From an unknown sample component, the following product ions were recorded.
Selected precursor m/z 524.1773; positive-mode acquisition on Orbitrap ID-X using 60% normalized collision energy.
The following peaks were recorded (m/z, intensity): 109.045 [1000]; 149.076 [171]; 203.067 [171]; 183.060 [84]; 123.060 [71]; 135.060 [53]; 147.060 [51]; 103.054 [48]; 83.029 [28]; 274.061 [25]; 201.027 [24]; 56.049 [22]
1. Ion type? [M+H]+
2. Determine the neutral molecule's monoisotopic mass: 523.1701
3. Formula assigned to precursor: C28H28ClF5NO+
4. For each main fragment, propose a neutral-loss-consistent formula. 203.067 C13H9F2+; 183.060 C13H8F+; 149.076 C10H10F+; 123.060 C8H8F+; 109.045 C7H6F+
5. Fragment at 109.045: C7H6F+
6. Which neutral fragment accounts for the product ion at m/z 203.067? C15H19ClF3NO
7. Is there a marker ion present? 109.045 = fluorobenzyl
8. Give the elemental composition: C28H27ClF5NO
9. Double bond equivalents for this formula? 13
10. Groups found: alcohol; tertiary amine; benzene ring; piperidine; trifluoromethyl; aryl fluoride; aryl chloride
11. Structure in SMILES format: OC1(c2ccc(Cl)c(C(F)(F)F)c2)CCN(CCCC(c2ccc(F)cc2)c2ccc(F)cc2)CC1
12. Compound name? Penfluridol
